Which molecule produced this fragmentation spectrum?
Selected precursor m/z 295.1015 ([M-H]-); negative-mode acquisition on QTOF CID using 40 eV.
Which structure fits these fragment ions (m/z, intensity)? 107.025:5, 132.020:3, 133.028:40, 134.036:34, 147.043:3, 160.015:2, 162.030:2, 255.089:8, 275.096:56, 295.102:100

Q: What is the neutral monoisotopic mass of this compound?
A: 296.1085
Q: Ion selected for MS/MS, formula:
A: C13H13F2N4O2-
Q: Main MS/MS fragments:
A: 275.096 C13H12FN4O2-; 255.089 C13H11N4O2-; 134.036 C6H4N3O-; 132.020 C6H2N3O-
Q: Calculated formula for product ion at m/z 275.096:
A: C13H12FN4O2-
Q: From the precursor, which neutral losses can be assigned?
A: FH (hydrogen fluoride) to 275.096
Q: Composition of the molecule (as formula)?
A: C13H14F2N4O2
Q: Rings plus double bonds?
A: 8
Q: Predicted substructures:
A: amide, pyridine, piperidine, imidazole
Q: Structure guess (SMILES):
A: O=C(c1ccc2[nH]c(=O)[nH]c2n1)N1CCC(C(F)F)CC1
